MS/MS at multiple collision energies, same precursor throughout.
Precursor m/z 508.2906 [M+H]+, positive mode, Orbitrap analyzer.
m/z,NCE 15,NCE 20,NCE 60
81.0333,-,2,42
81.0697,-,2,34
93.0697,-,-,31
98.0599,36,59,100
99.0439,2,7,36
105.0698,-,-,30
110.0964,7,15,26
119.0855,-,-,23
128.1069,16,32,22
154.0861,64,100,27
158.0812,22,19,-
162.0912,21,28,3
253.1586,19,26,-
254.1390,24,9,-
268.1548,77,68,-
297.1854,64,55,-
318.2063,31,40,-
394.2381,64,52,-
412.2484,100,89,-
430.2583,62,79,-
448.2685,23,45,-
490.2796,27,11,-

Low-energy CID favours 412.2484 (C25H34NO4+), whereas high-energy CID favours 98.0599 (C5H8NO+).
{"fragments": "490.2796 C27H40NO7+; 448.2685 C25H38NO6+; 430.2583 C25H36NO5+; 412.2484 C25H34NO4+; 394.2381 C25H32NO3+; 318.2063 C19H28NO3+; 297.1854 C20H25O2+; 268.1548 C14H22NO4+", "formula": "C27H41NO8", "class": "Lipids and lipid-like molecules > Fatty Acyls", "np_class": "Fatty acids / Fatty amides", "smiles": "CC(=O)OC(C)C=CC(=O)NC1CC(C)C(CC=C(C)C=CC2OC(C)(O)CC3(CO3)C2O)OC1C"}
